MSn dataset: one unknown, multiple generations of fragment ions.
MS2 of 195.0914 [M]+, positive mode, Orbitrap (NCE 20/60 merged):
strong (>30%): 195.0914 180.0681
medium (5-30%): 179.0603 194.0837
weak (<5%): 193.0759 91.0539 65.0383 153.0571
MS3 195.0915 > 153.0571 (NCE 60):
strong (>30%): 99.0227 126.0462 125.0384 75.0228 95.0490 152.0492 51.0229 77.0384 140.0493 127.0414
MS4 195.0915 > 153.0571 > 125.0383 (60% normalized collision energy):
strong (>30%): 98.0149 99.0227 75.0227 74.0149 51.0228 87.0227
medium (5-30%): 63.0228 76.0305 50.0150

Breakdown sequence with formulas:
C13H11N2+ -(C2H4N)-> C11H7N+ -(CH2N)-> C10H5+
- Determine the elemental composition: C13H11N2+
- Known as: 5-methylphenazin-5-ium
- Structure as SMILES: c1ccc2nc3ccccc3[n+](C)c2c1
